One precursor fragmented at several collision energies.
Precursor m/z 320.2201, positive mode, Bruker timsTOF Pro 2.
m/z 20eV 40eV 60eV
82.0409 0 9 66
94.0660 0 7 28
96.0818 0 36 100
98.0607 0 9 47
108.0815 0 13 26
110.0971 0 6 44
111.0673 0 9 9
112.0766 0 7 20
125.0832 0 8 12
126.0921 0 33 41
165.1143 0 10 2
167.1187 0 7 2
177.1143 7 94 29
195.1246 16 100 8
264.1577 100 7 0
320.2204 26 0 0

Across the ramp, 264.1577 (C11H18N7O+) is the base peak at the low end and 96.0818 (C6H10N+) at the high end.
{"adduct": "[M+H]+", "formula": "C15H25N7O", "name": "1-[(1-tert-butyl-1H-1,2,4-triazol-5-yl)methyl]-3-[(1H-1,2,3-triazol-1-yl)methyl]piperidin-3-ol", "smiles": "CC(C)(C)n1ncnc1CN1CCCC(O)(Cn2ccnn2)C1"}
